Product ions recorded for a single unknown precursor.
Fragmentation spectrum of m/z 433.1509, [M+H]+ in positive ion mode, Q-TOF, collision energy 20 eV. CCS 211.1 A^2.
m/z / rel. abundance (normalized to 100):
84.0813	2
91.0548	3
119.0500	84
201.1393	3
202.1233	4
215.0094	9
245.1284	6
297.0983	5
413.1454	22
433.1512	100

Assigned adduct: [M+H]+. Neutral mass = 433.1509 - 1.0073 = 432.1436 Da.
Formula: C21H22F2N4O2S, +1.1 ppm, RDBE 12 (one of 226 candidates at 10 ppm).
What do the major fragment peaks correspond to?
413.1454 C21H22FN4O2S+, loss of hydrogen fluoride (FH)
297.0983 C13H15F2N4S+, loss of C8H8O2
245.1284 C14H17N2O2+, loss of C7H6F2N2S
215.0094 C8H5F2N2OS+, loss of C13H18N2O
Fragment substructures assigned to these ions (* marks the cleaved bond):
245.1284 *C(=O)NC1CCN(C(=O)c2ccc(C)cc2)CC1
215.0094 *C(=O)c1cc2c(C(F)F)nn(C)c2s1
With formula C21H22F2N4O2S, the structure that explains the spectrum is Cc1ccc(C(=O)N2CCC(NC(=O)c3cc4c(C(F)F)nn(C)c4s3)CC2)cc1.
